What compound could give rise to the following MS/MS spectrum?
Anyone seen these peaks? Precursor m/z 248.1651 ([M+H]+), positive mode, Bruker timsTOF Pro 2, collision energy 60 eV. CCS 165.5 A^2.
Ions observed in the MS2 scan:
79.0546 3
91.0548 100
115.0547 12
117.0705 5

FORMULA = C15H21NO2
GROUPS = amide, methoxy, benzene ring
SMILES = COCC(=O)NC1CCC(c2ccccc2)CC1
